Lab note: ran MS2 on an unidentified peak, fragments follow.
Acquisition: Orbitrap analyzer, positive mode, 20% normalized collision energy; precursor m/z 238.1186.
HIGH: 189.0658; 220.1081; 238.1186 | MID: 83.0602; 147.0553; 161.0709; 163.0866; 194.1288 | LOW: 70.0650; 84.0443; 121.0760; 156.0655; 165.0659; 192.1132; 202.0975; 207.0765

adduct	[M+H]+
precursor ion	C11H16N3O3+
neutral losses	H2O (water) to 220.1081; CH5N (methylamine) to 207.0765; CO2 (carbon dioxide) to 194.1288
formula	C11H15N3O3
rdbe	6
smiles	CN1C(=O)CCC(C(=O)O)C1c1ccnn1C
